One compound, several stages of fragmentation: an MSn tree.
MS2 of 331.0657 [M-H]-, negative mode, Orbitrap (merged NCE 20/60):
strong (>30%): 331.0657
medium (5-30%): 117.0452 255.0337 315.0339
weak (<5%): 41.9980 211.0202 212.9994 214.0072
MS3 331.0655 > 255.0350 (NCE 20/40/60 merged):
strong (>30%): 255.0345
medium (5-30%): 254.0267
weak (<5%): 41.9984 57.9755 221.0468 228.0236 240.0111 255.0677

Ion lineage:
C18H11N4OS- -(C6H4)-> C12H7N4OS-
FORMULA: C18H12N4OS
SMILES: Cc1nn(-c2ccccc2)c2[nH]c(=O)c(C#N)c(-c3cccs3)c12
